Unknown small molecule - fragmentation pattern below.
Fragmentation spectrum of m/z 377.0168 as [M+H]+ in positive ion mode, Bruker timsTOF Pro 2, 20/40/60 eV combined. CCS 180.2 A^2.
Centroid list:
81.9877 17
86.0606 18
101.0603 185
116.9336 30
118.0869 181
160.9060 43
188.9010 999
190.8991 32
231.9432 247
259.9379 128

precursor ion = C13H18BrN2O4S+
fragments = 259.9379 C8H7BrNO2S+, 231.9432 C7H7BrNOS+, 188.9010 C5H2BrOS+, 118.0869 C5H12NO2+, 101.0603 C5H9O2+
formula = C13H17BrN2O4S
rdbe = 6
smiles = COC(=O)CCCNC(=O)C(C)NC(=O)c1ccc(Br)s1
